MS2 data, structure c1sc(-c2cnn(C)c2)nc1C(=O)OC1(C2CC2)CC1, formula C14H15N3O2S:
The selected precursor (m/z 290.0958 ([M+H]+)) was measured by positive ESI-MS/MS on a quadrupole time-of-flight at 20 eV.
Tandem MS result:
m/z	192.023	81.070	290.096	79.054	272.086	210.033	194.020	77.038	244.091	165.037	137.043
INTENSITY	100	31	28	25	21	10	6	4	3	3	2
label	C8H6N3OS+	C6H9+	C14H16N3O2S+	C6H7+	C14H14N3OS+	C8H8N3O2S+	-	C6H5+	C13H14N3S+	-	-
